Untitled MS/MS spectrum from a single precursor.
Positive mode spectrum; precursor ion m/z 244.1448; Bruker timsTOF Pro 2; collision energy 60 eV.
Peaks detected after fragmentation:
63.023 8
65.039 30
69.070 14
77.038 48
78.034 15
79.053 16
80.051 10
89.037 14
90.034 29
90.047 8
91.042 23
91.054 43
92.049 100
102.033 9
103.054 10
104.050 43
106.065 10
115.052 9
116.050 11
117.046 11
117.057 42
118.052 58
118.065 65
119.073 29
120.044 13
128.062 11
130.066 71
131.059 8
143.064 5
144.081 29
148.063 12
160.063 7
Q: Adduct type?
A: [M+H]+
Q: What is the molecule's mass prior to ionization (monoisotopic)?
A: 243.1372
Q: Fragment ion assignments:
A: 130.066 C9H8N+; 118.065 C8H8N+; 92.049 C6H6N+
Q: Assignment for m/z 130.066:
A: C9H8N+
Q: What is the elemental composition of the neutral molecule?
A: C14H17N3O
Q: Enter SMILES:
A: C(Nc1cccc(-c2nnc(C)o2)c1)C1CC1C
